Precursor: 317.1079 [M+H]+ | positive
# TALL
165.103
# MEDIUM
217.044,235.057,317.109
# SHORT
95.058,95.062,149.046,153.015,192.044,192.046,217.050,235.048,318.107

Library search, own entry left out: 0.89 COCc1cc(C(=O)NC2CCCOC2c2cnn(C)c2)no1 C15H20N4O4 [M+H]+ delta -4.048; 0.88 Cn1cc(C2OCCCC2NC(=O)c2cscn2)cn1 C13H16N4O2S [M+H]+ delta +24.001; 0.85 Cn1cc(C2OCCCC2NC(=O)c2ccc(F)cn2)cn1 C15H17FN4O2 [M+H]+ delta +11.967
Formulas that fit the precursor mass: C13H23Cl2FO3 (-0.6 ppm), C15H16N4O2S (+3.9 ppm), C11H16N4O7 (-4.0 ppm), C11H20Cl2F2N4 (-8.5 ppm); 60 CHNOPSFCl formulas within 10 ppm
Which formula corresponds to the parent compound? C15H16N4O2S
Q: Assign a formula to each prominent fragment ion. 217.044 C11H9N2OS+; 165.103 C9H13N2O+
In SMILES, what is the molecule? Cn1cc(C2OCCCC2NC(=O)c2sccc2C#N)cn1
MS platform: Bruker timsTOF Pro 2
Which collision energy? 20 eV
Collision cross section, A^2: 166.2
